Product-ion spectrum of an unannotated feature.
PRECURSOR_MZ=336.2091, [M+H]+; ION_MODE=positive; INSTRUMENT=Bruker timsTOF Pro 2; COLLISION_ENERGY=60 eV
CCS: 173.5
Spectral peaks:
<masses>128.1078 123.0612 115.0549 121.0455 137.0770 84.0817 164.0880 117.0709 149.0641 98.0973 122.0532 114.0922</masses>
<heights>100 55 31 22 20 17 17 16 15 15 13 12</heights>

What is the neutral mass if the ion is [M+H]+? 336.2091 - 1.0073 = 335.2018 Da.
Considering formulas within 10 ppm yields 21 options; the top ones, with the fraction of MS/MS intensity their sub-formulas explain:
C18H26FN3O2 +2.7 ppm, 100%
C11H23F2N9O +7.3 ppm, 74%
C23H26FN -9.3 ppm, 66%
Assigned: C18H26FN3O2; ppm error +2.7; rings + double bonds 7.
Here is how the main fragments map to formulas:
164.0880 C10H11FN+, loss of C8H16N2O2
149.0641 C9H8FN+, loss of C9H19N2O2
128.1078 C7H14NO+, loss of C11H13FN2O
123.0612 C8H8F+, loss of C10H19N3O2
122.0532 C8H7F+, loss of C10H20N3O2
121.0455 C8H6F+, loss of C10H21N3O2
114.0922 C6H12NO+, loss of C12H15FN2O
98.0973 C6H12N+, loss of C12H15FN2O2
84.0817 C5H10N+, loss of C13H17FN2O2
Bond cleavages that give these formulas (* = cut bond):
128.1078 *CCN1CCOC(C)C1
123.0612 *C(*)c1ccc(F)cc1C
122.0532 *C(*)c1ccc(F)cc1C
121.0455 *C(*)c1ccc(F)cc1C
Conclusion: 3-(4-fluoro-2-methylphenyl)-4-[2-(2-methylmorpholin-4-yl)ethyl]piperazin-2-one, C18H26FN3O2, Cc1cc(F)ccc1C1C(=O)NCCN1CCN1CCOC(C)C1.
